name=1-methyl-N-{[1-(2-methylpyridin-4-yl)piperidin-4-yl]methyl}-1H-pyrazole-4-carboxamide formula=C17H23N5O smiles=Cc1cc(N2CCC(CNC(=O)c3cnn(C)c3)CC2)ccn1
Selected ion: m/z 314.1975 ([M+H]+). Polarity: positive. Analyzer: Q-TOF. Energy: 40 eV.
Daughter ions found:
INTENSE, over 30%: 109.0401 [C5H5N2O+] / 314.1979 [C17H24N5O+] | MODERATE, 5 to 30%: 121.0764 [C7H9N2+] / 122.0843 [C7H10N2+] / 189.1398 [C12H17N2+] | FAINT, up to 5%: 93.0575 [C6H7N+] / 134.0848 [C8H10N2+] / 135.0917 [C8H11N2+] / 147.0918 [C9H11N2+] / 161.1071 [C10H13N2+] / 175.1235 [C11H15N2+] / 206.1658 [C12H20N3+] / 232.1458 [C13H18N3O+]
